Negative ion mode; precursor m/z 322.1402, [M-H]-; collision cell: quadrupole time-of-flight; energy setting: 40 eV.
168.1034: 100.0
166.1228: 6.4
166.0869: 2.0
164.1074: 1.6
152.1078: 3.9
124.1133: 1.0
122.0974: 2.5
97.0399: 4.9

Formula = C15H21N3O5
Smiles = C12CCCCC1N(C(=O)COCc1nc(C)no1)C(C(=O)O)C2
